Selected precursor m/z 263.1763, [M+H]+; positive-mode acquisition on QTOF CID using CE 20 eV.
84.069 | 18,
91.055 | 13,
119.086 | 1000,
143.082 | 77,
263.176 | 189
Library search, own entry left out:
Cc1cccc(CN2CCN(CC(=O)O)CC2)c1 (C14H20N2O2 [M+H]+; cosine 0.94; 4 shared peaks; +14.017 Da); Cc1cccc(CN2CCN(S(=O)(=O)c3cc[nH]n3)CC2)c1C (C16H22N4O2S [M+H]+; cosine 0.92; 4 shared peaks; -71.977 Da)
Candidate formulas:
C8H22N8S (+0.8 ppm), C15H22N2O2 (+3.4 ppm), C14H27ClO2 (-3.6 ppm); 8 CHNOPSFCl formulas within 10 ppm
Assigned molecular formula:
C15H22N2O2
Annotated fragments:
143.082 C6H11N2O2+, 119.086 C9H11+
Assigned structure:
Cc1cccc(C)c1CN1CCN(CC(=O)O)CC1
